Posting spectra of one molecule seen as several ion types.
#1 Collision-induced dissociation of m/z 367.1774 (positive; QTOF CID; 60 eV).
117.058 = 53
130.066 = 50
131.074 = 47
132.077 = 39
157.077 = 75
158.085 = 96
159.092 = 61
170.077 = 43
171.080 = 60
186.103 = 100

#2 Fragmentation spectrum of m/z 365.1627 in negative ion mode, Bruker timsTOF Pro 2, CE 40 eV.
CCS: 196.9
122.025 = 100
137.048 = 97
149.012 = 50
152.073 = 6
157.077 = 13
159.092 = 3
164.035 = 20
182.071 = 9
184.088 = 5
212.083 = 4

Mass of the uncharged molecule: 366.1701 from 367.1774 as [M+H]+; 366.1700 from 365.1627 as [M-H]-.
1. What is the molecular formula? C20H22N4O3
2. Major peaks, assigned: from the [M+H]+ precursor, 186.103 C11H12N3+, 159.092 C10H11N2+, 158.085 C10H10N2+, 157.077 C10H9N2+, 117.058 C8H7N+
3. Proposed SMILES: c1(C)ccc(-n2cccn2)cc1NCC(=O)Nc1cc(OC)ccc1OC
4. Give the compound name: N-(2,5-dimethoxyphenyl)-2-{[2-methyl-5-(1H-pyrazol-1-yl)phenyl]amino}acetamide
